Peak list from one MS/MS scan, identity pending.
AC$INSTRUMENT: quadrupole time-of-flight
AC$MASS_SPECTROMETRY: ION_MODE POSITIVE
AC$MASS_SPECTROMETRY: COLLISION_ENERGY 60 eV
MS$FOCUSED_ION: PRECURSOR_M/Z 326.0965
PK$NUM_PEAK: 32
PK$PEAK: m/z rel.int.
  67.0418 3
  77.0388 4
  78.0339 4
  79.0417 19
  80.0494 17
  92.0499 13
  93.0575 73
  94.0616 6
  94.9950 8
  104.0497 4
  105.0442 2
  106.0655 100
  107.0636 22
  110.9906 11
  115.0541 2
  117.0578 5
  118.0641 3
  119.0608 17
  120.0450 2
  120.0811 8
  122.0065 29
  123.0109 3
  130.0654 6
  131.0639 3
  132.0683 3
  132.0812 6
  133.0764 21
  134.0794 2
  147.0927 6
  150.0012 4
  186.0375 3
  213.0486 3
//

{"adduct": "[M+H]+", "neutral_mass": "325.0885", "formula": "C17H15N3O2S", "groups": "amide, pyridine, thiophene", "smiles": "c1cnccc1CN(C(=O)c1ncoc1-c1cccs1)C1CC1"}
